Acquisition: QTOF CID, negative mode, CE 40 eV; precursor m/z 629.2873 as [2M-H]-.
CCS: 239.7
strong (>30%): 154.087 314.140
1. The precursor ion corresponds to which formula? C36H41N2O8-
2. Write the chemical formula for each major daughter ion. 314.140 C18H20NO4-; 154.087 C8H12NO2-
3. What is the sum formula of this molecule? C18H21NO4
4. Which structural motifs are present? carboxylic acid; amide; benzene ring; piperidine
5. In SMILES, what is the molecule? O=C(O)C1CC12CCN(C(=O)Cc1ccc3c(c1)CCO3)CC2
